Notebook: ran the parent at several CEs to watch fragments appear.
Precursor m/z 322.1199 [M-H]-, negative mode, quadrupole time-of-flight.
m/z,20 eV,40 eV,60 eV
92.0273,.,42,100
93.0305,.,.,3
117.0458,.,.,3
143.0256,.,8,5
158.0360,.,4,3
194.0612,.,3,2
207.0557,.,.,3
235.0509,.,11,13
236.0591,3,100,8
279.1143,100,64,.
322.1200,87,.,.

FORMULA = C18H17N3O3
SMILES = CCCOc1cccc(C(=O)Nc2ccc(-c3nnco3)cc2)c1
